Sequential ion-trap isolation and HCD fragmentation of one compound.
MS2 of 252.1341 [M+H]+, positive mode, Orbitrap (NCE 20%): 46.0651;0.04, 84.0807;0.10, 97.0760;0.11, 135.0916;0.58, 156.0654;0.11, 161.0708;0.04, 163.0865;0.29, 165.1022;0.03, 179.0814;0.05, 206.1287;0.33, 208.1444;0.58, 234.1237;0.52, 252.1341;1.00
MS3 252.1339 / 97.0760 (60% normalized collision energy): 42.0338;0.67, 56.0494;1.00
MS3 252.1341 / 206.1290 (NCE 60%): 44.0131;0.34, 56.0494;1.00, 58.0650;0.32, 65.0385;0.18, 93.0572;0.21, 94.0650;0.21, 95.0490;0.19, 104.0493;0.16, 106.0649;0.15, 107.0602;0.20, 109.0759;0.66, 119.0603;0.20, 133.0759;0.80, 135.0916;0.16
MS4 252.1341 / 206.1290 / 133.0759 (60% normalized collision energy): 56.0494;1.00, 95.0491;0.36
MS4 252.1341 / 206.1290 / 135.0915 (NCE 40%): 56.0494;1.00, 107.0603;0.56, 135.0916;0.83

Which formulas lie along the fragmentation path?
C12H18N3O3+, minus C7H9NO3 gives C5H9N2+
C12H18N3O3+, minus CH2O2 gives C11H16N3O+, minus C3H7NO gives C8H9N2+
C12H18N3O3+, minus CH2O2 gives C11H16N3O+, minus C3H5NO gives C8H11N2+
formula: C12H17N3O3
smiles: CCN1C(=O)CC(C(=O)O)C1c1cnn(C)c1C
